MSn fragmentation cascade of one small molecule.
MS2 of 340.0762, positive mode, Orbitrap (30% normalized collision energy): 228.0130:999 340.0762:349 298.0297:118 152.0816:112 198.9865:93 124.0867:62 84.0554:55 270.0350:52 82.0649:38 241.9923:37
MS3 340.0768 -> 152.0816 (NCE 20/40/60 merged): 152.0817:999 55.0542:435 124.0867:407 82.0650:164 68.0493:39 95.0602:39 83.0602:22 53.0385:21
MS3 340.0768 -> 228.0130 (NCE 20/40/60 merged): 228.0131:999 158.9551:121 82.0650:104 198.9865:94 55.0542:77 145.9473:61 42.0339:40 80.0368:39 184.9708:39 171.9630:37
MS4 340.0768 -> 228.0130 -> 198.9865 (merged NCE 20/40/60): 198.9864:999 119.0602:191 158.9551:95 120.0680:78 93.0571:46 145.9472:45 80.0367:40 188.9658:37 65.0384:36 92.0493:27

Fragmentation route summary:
C13H19BrN5O+ -(C6H9BrN2)-> C7H10N3O+
C13H19BrN5O+ -(C5H8N2O)-> C8H11BrN3+ -(CH3N)-> C7H8BrN2+
1. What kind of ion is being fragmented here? [M+H]+
2. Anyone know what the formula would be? C13H18BrN5O
3. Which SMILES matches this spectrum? CC(C)c1noc(CN2CC(Cn3cc(Br)cn3)C2)n1
